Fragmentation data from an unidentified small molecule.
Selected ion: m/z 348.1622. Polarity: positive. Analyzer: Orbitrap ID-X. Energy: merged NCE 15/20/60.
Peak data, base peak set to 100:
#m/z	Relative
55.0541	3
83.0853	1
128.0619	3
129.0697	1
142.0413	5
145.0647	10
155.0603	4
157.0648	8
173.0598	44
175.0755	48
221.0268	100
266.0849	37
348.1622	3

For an [M+H]+ ion, the uncharged species has mass 348.1622 - 1.0073 = 347.1549 Da.
Considering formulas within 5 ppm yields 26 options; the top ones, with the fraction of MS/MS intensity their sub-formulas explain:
C19H25NO3S -1.7 ppm, 100%
C10H27FN5O3PS -2.0 ppm, 91%
C11H27ClFN5O2S -2.5 ppm, 70%
C12H25N7OS2 -3.7 ppm, 88%
Selected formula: C19H25NO3S (error -1.7 ppm, RDBE 8).
What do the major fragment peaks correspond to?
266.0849 C13H16NO3S+, loss of C6H10
221.0268 C11H9O3S+, loss of C8H17N
157.0648 C11H9O+, loss of C8H17NO2S
145.0647 C10H9O+, loss of C9H17NO2S
142.0413 C10H6O+, loss of C9H20NO2S
Fragment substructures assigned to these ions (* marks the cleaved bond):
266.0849 *N(CC)S(=O)(=O)c1ccc(OC)c2ccccc12
221.0268 *S(=O)(=O)c1ccc(OC)c2ccccc12
157.0648 *c1ccc(OC)c2ccccc12
145.0647 *Oc1ccc(*)c2ccccc12
Output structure CCN(C1CCCCC1)S(=O)(=O)c1ccc(OC)c2ccccc12, formula C19H25NO3S.
